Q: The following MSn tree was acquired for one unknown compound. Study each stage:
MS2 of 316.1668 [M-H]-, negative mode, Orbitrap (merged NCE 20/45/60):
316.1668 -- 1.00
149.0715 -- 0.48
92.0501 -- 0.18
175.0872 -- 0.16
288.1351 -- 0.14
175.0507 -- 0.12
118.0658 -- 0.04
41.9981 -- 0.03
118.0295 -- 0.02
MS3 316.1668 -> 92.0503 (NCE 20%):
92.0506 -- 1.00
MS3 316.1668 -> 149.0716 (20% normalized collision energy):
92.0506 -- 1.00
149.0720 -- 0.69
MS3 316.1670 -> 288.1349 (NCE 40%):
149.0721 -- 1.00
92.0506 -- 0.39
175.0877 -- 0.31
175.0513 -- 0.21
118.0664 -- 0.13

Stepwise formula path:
C17H22N3O3- -(C11H16N2O3)-> C6H6N-
C17H22N3O3- -(C9H13NO2)-> C8H9N2O-
C17H22N3O3- -(C2H4)-> C15H18N3O3-
Question: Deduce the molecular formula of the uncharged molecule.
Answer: C17H23N3O3
Question: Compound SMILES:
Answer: C1COCCN1C1(C(=O)Nc2cccc(C(=O)NC)c2)CCC1
